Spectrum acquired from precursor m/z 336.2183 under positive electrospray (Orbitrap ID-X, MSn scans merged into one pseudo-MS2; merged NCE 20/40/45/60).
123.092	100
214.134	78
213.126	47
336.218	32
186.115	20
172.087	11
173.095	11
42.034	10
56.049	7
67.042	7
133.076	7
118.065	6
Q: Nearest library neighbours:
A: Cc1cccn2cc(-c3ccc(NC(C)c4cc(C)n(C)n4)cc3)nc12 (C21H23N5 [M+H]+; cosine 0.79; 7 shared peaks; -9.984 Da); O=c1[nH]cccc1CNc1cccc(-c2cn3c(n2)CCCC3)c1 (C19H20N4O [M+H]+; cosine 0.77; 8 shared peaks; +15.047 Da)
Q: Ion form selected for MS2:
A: [M+H]+
Q: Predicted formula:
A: C20H25N5
Q: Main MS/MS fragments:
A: 214.134 C13H16N3+, 213.126 C13H15N3+, 186.115 C12H14N2+, 172.087 C10H10N3+, 123.092 C7H11N2+
Q: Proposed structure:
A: n1c(-c2ccc(NC(C)c3cc(C)n(C)n3)cc2)cn2c1CCCC2
